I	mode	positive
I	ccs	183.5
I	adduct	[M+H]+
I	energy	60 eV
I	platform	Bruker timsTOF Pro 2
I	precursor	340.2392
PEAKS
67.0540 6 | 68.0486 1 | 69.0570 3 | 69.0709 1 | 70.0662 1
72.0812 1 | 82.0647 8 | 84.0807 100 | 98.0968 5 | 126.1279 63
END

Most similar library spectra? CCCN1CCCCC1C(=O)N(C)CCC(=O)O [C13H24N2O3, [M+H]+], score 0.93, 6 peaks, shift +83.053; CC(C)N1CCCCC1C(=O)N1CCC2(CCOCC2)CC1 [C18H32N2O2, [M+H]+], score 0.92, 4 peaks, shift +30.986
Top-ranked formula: C21H29N3O
Exercise: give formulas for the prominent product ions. 126.1279 C8H16N+, 98.0968 C6H12N+, 84.0807 C5H10N+, 82.0647 C5H8N+, 67.0540 C5H7+
What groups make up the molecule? amide; tertiary amine; benzene ring; piperidine
Resolved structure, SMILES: O=C(CN(C)C1CCN(C(C)C)CC1)Nc1cccc2ccccc12
